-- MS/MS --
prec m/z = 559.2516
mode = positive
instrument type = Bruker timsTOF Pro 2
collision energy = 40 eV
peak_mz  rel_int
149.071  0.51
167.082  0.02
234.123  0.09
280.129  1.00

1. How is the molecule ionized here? [2M+H]+
2. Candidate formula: C13H17N3O4
3. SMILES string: O=C(O)C1CN(C(=O)c2n[nH]c3c2CCCC3)CCO1
4. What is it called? 4-(4,5,6,7-tetrahydro-1H-indazole-3-carbonyl)morpholine-2-carboxylic acid
